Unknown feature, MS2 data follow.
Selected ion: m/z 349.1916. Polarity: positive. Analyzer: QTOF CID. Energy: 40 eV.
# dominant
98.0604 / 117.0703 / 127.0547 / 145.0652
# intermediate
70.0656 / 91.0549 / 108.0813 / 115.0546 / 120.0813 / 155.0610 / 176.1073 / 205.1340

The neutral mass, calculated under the [M+H]+ assumption, is 349.1916 - 1.0073 = 348.1843 Da.
42 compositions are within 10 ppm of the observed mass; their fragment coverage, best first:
C22H24N2O2 +1.6 ppm, 100%
C19H25FN2O3 -1.7 ppm, 100%
C15H21FN8O +6.0 ppm, 100%
C19H28N2O2S -8.1 ppm, 100%
C17H25ClN6 +4.0 ppm, 80%
Tie-break: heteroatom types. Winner C22H24N2O2 (+1.6 ppm, RDBE 12); runner-up C19H25FN2O3 needs more element kinds.
My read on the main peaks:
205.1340 C12H17N2O+, loss of C10H8O
176.1073 C11H14NO+, loss of C11H11NO
145.0652 C10H9O+, loss of C12H16N2O
127.0547 C10H7+, loss of C12H18N2O2
117.0703 C9H9+, loss of C13H16N2O2
108.0813 C7H10N+, loss of C15H15NO2
98.0604 C5H8NO+, loss of C17H17NO
Structural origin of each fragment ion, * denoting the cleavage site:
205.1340 *N1CCC(C(=O)N(C)c2ccccc2)C1
145.0652 *C(=O)C1CC1c1ccccc1
117.0703 *C1CC1c1ccccc1
108.0813 *N(C)c1ccccc1
The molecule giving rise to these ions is CN(C(=O)C1CCN(C(=O)C2CC2c2ccccc2)C1)c1ccccc1 (C22H24N2O2).
